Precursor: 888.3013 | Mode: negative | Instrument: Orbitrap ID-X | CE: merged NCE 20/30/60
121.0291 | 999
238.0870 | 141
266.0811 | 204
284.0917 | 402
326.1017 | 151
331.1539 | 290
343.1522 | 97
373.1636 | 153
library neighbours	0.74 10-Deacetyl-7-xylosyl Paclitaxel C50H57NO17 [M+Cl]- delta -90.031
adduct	[M+Cl]-
formula	C47H51NO14
precursor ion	C47H51ClNO14-
fragments	238.0870 C15H12NO2-; 121.0291 C7H5O2-
rdbe	23
smiles	CC(=O)OC1C(=O)C2(C)C(O)CC3OCC3(OC(C)=O)C2C(OC(=O)c2ccccc2)C2(O)CC(OC(=O)C(O)C(NC(=O)c3ccccc3)c3ccccc3)C(C)=C1C2(C)C
name	7-Epitaxol
main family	Taxaceae
